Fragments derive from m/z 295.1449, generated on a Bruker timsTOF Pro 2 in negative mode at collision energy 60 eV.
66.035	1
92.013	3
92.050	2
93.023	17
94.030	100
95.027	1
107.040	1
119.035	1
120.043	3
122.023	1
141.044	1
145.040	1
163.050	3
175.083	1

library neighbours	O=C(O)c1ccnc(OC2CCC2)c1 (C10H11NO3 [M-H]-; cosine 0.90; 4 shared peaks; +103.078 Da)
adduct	[M-H]-
formula	C18H20N2O2
fragments	94.030 C5H4NO-, 93.023 C5H3NO-, 92.013 C5H2NO-
rdbe	10
smiles	O=C(c1cccnc1O)N1CCCC1CCc1ccccc1
